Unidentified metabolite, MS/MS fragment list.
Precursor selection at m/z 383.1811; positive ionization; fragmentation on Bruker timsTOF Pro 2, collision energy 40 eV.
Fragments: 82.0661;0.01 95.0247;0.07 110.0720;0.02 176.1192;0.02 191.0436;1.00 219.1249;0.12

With [M+H]+ as the ion type, we get M = 383.1811 - 1.0073 = 382.1738.
Elemental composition C17H21F3N6O (+2.4 ppm, RDBE 9), picked from 84 formulas within 10 ppm.
Working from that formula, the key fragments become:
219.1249 C11H15N4O+, loss of C6H7F3N2
191.0436 C7H6F3N2O+, loss of C10H16N4
95.0247 C4H3N2O+, loss of C13H19F3N4
Solution: 4-(4-cyclopropyl-4H-1,2,4-triazol-3-yl)-1-[1-(3,3,3-trifluoropropyl)-1H-pyrazole-4-carbonyl]piperidine (C17H21F3N6O), SMILES O=C(c1cnn(CCC(F)(F)F)c1)N1CCC(c2nncn2C2CC2)CC1.
